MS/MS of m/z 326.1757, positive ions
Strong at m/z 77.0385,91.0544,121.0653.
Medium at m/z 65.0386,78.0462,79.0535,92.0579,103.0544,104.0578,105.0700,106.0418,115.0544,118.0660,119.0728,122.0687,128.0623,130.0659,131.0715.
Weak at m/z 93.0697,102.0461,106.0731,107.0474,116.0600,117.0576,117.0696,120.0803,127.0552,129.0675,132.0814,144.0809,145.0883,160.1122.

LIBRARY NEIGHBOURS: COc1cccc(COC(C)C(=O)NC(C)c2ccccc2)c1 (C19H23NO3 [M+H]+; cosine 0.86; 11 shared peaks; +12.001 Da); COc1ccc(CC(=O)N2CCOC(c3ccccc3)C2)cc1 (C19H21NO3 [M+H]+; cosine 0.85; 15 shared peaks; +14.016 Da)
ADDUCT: [M+H]+
NEUTRAL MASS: 325.1678
FORMULA: C20H23NO3
RDBE: 10
GROUPS: amide; methoxy; benzene ring; morpholine
SMILES: COc1cccc(CC(=O)N2CC(C)OC(c3ccccc3)C2)c1
INSTRUMENT: Bruker timsTOF Pro 2
COLLISION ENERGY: 60 eV
CCS: 184.3
